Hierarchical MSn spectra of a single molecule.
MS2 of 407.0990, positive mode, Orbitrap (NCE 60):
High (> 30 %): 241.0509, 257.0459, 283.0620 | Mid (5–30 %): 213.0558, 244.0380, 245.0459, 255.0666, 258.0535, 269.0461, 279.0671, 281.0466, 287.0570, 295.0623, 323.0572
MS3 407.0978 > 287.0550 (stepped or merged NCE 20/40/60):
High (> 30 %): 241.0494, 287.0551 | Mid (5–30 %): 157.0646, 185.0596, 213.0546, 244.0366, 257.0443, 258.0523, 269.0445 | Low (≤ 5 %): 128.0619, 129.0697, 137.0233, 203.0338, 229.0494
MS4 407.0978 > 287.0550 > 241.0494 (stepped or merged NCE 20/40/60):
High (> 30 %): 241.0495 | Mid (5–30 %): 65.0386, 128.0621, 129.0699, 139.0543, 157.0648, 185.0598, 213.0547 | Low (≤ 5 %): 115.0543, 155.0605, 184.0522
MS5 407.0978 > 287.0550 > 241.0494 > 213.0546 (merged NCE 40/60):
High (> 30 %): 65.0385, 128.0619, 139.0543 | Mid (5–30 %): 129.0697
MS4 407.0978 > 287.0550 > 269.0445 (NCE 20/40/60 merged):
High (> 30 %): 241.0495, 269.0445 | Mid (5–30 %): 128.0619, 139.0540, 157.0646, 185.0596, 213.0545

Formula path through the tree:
C19H19O10+ -(C4H8O4)-> C15H11O6+ -(CH2O2)-> C14H9O4+ -(CO)-> C13H9O3+
C19H19O10+ -(C4H8O4)-> C15H11O6+ -(H2O)-> C15H9O5+
1. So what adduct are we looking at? [M+H]+
2. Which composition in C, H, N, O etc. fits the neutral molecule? C19H18O10
3. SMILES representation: O=c1c2cc(O)ccc2oc2cc(O)c(C3OC(CO)C(O)C(O)C3O)c(O)c12
4. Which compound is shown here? Neolancerin
